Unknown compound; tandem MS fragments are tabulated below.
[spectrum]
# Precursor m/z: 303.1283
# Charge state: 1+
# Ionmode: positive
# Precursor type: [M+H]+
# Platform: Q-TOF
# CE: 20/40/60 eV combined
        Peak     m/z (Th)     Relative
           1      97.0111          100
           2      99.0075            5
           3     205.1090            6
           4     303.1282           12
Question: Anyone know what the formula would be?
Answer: C15H18N4OS
Question: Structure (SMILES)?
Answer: Cc1cnc(C(=O)N2CCN(Cc3ccsc3)CC2)cn1
Question: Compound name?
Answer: 2-methyl-5-{4-[(thiophen-3-yl)methyl]piperazine-1-carbonyl}pyrazine
